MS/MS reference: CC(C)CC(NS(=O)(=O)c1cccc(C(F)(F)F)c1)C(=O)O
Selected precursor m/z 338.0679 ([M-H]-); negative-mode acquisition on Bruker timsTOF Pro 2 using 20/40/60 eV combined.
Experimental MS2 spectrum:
120.0254 / 3
145.0273 / 100 = C7H4F3-
160.0382 / 38
161.0219 / 6
208.9890 / 91 = C7H4F3O2S-
224.0002 / 78 = C7H5F3NO2S-
225.9969 / 3
338.0681 / 84 = C13H15F3NO4S-
Collision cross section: 169.4
